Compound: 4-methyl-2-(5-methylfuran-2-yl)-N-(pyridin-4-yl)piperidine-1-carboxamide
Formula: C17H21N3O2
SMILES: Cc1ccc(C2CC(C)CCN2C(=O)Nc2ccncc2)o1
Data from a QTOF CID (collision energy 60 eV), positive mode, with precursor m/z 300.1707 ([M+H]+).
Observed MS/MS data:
strong (>30%): 95.0493 121.0401 95.0604
medium (5-30%): 91.0544 78.0342 77.0384 105.0698
Ion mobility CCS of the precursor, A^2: 175.5
